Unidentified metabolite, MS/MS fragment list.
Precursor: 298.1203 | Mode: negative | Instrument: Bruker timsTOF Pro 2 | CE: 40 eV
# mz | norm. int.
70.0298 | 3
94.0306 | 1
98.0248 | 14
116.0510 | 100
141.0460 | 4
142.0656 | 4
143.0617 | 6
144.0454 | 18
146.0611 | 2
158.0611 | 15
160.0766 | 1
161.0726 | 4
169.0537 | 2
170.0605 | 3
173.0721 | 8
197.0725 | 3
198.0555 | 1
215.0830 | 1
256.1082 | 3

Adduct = [M-H]-
Neutral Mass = 299.1270
Precursor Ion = C16H16N3O3-
Fragments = 173.0721 C10H9N2O-; 158.0611 C10H8NO-; 144.0454 C9H6NO-; 143.0617 C9H7N2-; 142.0656 C10H8N-; 141.0460 C9H5N2-; 116.0510 C8H6N-; 98.0248 C4H4NO2-
Formula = C16H17N3O3
Rdbe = 10
Groups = amide, benzene ring
Smiles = CC(=O)N1c2ccccc2CC1C(=O)NCc1cc(C)no1
